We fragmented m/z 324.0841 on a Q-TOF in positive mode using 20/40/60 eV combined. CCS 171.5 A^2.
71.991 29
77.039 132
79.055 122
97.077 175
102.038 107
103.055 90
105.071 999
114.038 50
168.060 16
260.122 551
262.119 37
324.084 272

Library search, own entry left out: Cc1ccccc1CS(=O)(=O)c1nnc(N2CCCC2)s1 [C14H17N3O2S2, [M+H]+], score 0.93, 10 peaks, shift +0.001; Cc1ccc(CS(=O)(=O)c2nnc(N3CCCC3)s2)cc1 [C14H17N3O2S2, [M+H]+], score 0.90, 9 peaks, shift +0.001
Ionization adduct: [M+H]+
Possible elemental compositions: C10H20ClF2NO4S (-0.4 ppm), C14H17N3O2S2 (+1.9 ppm), C12H22NO3PS2 (-3.2 ppm), C16H18ClNO2S (+6.6 ppm), C10H15ClFN5O4 (-8.8 ppm); 68 CHNOPSFCl formulas within 10 ppm
Provide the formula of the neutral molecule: C14H17N3O2S2
Determine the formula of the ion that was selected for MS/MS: C14H18N3O2S2+
Fragment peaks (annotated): 105.071 C8H9+, 103.055 C8H7+, 79.055 C6H7+, 77.039 C6H5+
Substructure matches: sulfone, benzene ring, pyrrolidine
Putative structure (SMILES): Cc1cccc(CS(=O)(=O)c2nnc(N3CCCC3)s2)c1
